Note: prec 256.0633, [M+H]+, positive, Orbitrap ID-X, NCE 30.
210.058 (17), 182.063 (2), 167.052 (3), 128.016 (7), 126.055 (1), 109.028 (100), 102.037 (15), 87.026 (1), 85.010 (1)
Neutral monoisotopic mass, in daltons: 255.0565
Composition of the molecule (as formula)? C11H13NO4S
State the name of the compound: 3-(3-Methylfuran-2-carboxamido)tetrahydrothiophene-3-carboxylic acid
Structure, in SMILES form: Cc1ccoc1C(=O)NC1(C(=O)O)CCSC1
